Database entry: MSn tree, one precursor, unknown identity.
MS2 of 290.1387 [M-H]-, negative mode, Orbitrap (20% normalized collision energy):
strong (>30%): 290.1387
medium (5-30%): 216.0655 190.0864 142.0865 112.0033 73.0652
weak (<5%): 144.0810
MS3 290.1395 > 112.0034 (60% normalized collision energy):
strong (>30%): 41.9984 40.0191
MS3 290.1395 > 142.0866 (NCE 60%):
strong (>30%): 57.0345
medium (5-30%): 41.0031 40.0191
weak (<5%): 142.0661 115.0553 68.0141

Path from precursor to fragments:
C16H20NO4- -(C12H18O)-> C4H2NO3-
C16H20NO4- -(C9H8O2)-> C7H12NO2-
- Which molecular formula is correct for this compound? C16H21NO4
- SMILES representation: CC(C)(C)OC(=O)N1CC(c2ccccc2)CC1C(=O)O
